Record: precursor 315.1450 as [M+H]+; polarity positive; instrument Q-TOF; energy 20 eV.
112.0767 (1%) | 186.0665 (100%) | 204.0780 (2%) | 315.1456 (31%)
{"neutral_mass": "314.1379", "candidate_formulas": "C16H18N4O3 (-0.5 ppm), C9H18N10OS (-2.7 ppm), C14H23N2O4P (-5.8 ppm), C11H24FN2O5P (-9.4 ppm); 41 CHNOPSFCl formulas within 10 ppm", "formula": "C16H18N4O3", "precursor_ion": "C16H19N4O3+", "fragments": "186.0665 C10H8N3O+", "rdbe": "10", "smiles": "Cc1cc(-n2cncn2)ccc1C(=O)NC1CCC(C(=O)O)C1", "name": "(1S,3R)-3-[2-methyl-4-(1H-1,2,4-triazol-1-yl)benzamido]cyclopentane-1-carboxylic acid"}
